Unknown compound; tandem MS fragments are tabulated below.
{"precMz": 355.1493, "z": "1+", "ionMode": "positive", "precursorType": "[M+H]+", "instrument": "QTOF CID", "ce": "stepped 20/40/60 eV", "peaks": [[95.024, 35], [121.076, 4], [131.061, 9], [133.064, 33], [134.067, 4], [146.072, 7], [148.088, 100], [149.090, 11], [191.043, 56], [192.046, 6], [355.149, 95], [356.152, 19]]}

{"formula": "C15H17F3N6O", "groups": "amide, aniline nitrogen, pyrrolidine, pyrazole, trifluoromethyl", "smiles": "Nc1ccc(C2CCCN2C(=O)c2cnn(CCC(F)(F)F)c2)nn1"}
